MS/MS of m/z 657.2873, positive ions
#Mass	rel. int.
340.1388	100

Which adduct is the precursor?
[2M+Na]+
Provide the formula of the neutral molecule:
C15H19N5O3
Equivalents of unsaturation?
9
Instrument:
Bruker timsTOF Pro 2
Energy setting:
60 eV
CCS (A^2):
247.0
